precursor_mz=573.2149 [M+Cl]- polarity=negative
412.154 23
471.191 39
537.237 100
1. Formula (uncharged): C28H35ClN6O3
2. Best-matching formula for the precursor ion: C28H35Cl2N6O3-
3. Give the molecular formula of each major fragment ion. 537.237 C28H34ClN6O3-, 471.191 C23H28ClN6O3-, 412.154 C21H23ClN5O2-
4. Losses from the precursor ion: ClH (hydrogen chloride) to 537.237
5. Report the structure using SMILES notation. COc1c(Nc2ncc(Cl)c(NC3C4C=CC(C4)C3C(N)=O)n2)ccc2c1CCC(N1CCOCC1)CC2
6. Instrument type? Orbitrap ID-X
7. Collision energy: merged NCE 15/20/60
